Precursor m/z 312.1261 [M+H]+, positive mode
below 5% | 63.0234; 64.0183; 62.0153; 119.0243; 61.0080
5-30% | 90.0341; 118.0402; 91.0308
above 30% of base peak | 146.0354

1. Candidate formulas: C10H19ClF5N3 (+0.2 ppm), C13H23F2NOS2 (-0.3 ppm), C16H14FN5O (+1.9 ppm), C8H18FN7O3S (+4.0 ppm), C10H19ClFN5O3 (+8.9 ppm); 37 CHNOPSFCl formulas within 10 ppm
2. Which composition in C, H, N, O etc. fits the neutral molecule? C16H14FN5O
3. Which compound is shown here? N-[2-(cyclopropylamino)-4-fluorophenyl]pyrazolo[1,5-b]pyridazine-3-carboxamide
4. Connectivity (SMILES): O=C(Nc1ccc(F)cc1NC1CC1)c1cnn2ncccc12
5. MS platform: Bruker timsTOF Pro 2
6. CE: 60 eV
7. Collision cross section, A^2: 172.6
